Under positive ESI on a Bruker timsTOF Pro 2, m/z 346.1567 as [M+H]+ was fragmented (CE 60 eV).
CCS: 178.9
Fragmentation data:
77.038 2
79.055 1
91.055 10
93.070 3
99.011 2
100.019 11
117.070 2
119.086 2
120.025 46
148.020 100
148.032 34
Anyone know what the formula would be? C18H20FN3O3. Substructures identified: amide, nitrile, benzene ring, piperidine, aryl fluoride. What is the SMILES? N#Cc1cc(C(=O)N2CCC(C3CCC(C(N)=O)O3)CC2)ccc1F. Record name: (2R,5S)-5-[1-(3-cyano-4-fluorobenzoyl)piperidin-4-yl]oxolane-2-carboxamide.
